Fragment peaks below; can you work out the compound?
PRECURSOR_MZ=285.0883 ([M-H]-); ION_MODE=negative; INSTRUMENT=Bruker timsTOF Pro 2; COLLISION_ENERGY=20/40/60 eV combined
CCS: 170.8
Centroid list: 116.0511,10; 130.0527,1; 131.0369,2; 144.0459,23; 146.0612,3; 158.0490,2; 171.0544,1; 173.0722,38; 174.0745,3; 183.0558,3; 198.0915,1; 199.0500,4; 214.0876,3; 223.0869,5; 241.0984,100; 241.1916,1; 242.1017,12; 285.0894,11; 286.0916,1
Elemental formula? C15H14N2O4
Elucidated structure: O=C(O)C1(C(=O)NCc2cc(=O)[nH]c3ccccc23)CC1
Compound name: 1-{[(2-oxo-1,2-dihydroquinolin-4-yl)methyl]carbamoyl}cyclopropane-1-carboxylic acid
